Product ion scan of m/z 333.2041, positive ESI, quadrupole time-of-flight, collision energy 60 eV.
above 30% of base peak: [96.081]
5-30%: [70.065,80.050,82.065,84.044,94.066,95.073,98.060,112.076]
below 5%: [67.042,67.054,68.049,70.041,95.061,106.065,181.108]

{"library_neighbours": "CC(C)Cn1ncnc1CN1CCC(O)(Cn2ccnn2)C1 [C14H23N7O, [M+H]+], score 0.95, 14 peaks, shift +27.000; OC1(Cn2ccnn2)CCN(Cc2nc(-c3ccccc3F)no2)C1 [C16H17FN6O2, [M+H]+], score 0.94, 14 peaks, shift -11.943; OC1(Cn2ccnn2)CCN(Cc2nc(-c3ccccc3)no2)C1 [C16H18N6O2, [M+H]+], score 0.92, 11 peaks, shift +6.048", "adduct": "[M+H]+", "neutral_mass": "332.1961", "formula": "C16H24N6O2", "fragments": "112.076 C6H10NO+, 98.060 C5H8NO+, 96.081 C6H10N+, 84.044 C4H6NO+, 82.065 C5H8N+", "groups": "alcohol; tertiary amine; pyrrolidine", "smiles": "OC1(Cn2ccnn2)CCN(Cc2noc(C3CCCCC3)n2)C1", "name": "1-[(5-cyclohexyl-1,2,4-oxadiazol-3-yl)methyl]-3-[(1H-1,2,3-triazol-1-yl)methyl]pyrrolidin-3-ol"}
